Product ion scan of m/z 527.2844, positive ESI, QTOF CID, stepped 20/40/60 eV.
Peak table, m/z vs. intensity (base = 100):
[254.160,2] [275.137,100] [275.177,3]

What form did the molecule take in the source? [2M+Na]+. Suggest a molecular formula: C13H20N2O3. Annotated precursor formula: C26H40N4NaO6+.
